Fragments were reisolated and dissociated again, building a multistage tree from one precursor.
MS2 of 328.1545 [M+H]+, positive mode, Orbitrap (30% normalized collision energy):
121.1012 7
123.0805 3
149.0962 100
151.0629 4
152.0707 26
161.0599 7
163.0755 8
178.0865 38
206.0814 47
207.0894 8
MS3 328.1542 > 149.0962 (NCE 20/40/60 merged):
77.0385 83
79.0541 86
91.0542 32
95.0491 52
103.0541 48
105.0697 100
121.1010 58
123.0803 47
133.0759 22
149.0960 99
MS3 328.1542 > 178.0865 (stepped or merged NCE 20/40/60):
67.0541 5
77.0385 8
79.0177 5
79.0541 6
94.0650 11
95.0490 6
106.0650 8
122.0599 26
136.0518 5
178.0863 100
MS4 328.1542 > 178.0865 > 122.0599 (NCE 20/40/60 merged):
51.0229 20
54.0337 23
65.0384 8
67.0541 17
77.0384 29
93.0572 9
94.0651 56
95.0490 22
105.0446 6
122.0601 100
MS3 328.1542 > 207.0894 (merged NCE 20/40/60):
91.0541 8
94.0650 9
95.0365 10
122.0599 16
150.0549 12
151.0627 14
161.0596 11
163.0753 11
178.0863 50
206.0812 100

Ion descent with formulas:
C19H22NO4+ -(C9H9NO3)-> C10H13O+
C19H22NO4+ -(C9H10O2)-> C10H12NO2+ -(C3H4O)-> C7H8NO+
C19H22NO4+ -(C8H9O)-> C11H13NO3+
FORMULA: C19H21NO4
SMILES: C(=O)(Nc1ccc2c(c1)OCCO2)C(C)Oc1cc(C)cc(C)c1
